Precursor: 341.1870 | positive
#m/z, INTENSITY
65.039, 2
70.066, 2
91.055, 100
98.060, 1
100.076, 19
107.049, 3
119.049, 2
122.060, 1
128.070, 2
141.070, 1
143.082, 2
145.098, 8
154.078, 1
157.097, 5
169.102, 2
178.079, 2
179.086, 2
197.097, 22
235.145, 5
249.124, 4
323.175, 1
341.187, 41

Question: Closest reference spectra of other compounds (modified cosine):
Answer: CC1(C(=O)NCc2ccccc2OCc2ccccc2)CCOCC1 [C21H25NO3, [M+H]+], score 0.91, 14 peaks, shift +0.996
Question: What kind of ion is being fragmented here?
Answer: [M+H]+
Question: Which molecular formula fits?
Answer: C20H24N2O3
Question: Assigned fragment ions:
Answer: 249.124 C13H17N2O3+, 235.145 C13H19N2O2+, 197.097 C14H13O+, 157.097 C7H13N2O2+, 145.098 C6H13N2O2+, 107.049 C7H7O+, 100.076 C5H10NO+, 91.055 C7H7+
Question: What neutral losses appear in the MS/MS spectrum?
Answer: C7H8 (toluene) to 249.124
Question: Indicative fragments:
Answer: 100.076 = methylene-morpholinium; 91.055 = benzyl/tropylium
Question: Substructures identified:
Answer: amide, tertiary amine, benzene ring, morpholine
Question: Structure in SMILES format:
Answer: c1cccc(COc2ccccc2CNC(=O)C2CN(C)CCO2)c1
Question: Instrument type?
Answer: Bruker timsTOF Pro 2
Question: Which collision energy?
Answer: stepped 20/40/60 eV
Question: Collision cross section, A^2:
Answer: 177.7
